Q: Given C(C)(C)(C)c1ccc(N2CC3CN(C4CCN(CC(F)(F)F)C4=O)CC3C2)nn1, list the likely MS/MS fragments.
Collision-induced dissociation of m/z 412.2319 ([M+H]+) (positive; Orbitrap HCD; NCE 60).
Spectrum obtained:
(72.080,47%)
(137.107,80%)
(164.118,42%)
(165.126,28%)
(180.149,55%)
(209.089,40%)
(218.165,25%)
(412.231,100%)
